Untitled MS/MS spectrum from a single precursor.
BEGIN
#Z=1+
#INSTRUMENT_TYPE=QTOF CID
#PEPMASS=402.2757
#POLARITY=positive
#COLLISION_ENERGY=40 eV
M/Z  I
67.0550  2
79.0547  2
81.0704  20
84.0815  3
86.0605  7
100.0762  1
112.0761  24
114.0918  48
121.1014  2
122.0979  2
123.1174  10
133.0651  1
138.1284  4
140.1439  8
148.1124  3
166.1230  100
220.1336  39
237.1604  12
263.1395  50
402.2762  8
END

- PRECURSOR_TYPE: [M+H]+
- Monoisotopic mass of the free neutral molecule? 401.2678
- Major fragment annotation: 263.1395 C14H19N2O3+; 237.1604 C13H21N2O2+; 220.1336 C13H18NO2+; 166.1230 C10H16NO+; 123.1174 C9H15+; 114.0918 C6H12NO+; 112.0761 C6H10NO+; 81.0704 C6H9+
- Which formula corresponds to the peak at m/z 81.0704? C6H9+
- Which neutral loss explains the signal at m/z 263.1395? C9H17N
- Molecular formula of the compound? C23H35N3O3
- Which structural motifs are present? tertiary amine, urea, benzene ring, morpholine, pyrrolidine
- Translate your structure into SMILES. O=C(NCc1cccc(OCCN2CCOCC2)c1)N1CCCC12CCCCC2
